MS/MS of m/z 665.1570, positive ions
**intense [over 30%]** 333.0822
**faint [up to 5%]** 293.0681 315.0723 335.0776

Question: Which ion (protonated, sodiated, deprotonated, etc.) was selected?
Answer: [2M+H]+
Question: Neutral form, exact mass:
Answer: 332.0739
Question: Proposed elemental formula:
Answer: C14H15ClF2N2O3
Question: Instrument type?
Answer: Bruker timsTOF Pro 2
Question: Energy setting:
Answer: 20 eV
Question: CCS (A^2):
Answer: 231.0
